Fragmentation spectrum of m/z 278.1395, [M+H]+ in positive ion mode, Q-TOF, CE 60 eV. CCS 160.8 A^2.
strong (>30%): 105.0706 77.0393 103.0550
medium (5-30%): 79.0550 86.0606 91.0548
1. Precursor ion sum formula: C15H20NO4+
2. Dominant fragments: 105.0706 C8H9+, 103.0550 C8H7+, 86.0606 C4H8NO+, 79.0550 C6H7+, 77.0393 C6H5+
3. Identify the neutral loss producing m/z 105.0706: C7H11NO4
4. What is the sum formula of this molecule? C15H19NO4
5. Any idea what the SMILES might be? CC(CC(=O)N1CCOC(C(=O)O)C1)c1ccccc1
